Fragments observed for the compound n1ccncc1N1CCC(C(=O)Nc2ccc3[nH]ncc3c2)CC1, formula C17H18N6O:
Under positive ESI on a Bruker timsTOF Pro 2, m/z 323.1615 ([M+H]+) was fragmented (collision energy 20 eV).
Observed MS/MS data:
108.0562 (7, C5H6N3+), 162.1029 (21, C9H12N3+), 190.0978 (100, C10H12N3O+), 323.1617 (42, C17H19N6O+)
